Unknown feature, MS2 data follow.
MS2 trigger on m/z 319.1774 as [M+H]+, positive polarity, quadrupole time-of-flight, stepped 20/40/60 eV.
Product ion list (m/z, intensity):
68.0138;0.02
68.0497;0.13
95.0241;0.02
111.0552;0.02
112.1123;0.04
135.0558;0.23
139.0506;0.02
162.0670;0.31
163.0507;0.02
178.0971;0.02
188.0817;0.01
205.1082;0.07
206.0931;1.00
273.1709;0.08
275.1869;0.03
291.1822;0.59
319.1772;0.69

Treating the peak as [M+H]+ leaves a neutral of 319.1774 - 1.0073 = 318.1701 Da.
Considering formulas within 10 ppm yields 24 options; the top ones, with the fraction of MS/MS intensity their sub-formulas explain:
C9H22N10OS +0.8 ppm, 80%
C16H22N4O3 +2.9 ppm, 100%
C12H26F3N2O2P +5.4 ppm, 70%
C11H23ClN8O +5.6 ppm, 71%
C9H19FN10O2 +7.8 ppm, 87%
Fragment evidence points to C16H22N4O3; deviation +2.9 ppm, 8 rings plus double bonds.
Fragment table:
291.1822 C15H23N4O2+, loss of carbon monoxide (CO)
206.0931 C10H12N3O2+, loss of C6H11NO
162.0670 C8H8N3O+, loss of C8H15NO2
135.0558 C7H7N2O+, loss of C9H16N2O2
68.0497 C4H6N+, loss of C12H17N3O3
Here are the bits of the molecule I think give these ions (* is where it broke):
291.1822 *NCCN(C(=O)c1cc(=O)[nH]c(C2CC2)n1)C(*)CC(C)C
206.0931 *CCN(*)C(=O)c1cc(=O)[nH]c(C2CC2)n1
135.0558 *c1cc(=O)[nH]c(C2CC2)n1
Confirmed: c1(=O)cc(C(=O)N2CCNC(=O)C2CC(C)C)nc(C2CC2)[nH]1 (C16H22N4O3).
